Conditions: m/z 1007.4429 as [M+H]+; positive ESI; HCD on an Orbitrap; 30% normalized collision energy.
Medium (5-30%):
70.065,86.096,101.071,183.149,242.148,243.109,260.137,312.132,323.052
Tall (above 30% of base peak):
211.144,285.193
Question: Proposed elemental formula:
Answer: C43H66N12O12S2
Question: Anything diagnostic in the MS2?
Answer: 86.096 = leucine/isoleucine immonium, 70.065 = pyrrolinium (proline/pyrrolidine immonium)
Question: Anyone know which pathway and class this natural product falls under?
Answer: Amino acids and Peptides; Oligopeptides
Question: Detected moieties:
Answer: amide, lactam, phenol, primary amine, benzene ring, pyrrolidine
Question: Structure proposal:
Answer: CCC(C)C1NC(=O)C(Cc2ccc(O)cc2)NC(=O)C(N)CSSCC(C(=O)N2CCCC2C(=O)NC(CC(C)C)C(=O)NCC(N)=O)NC(=O)C(CC(N)=O)NC(=O)C(CCC(N)=O)NC1=O
Question: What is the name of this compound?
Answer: oxystin
Question: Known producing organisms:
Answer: Oxystelma esculentum
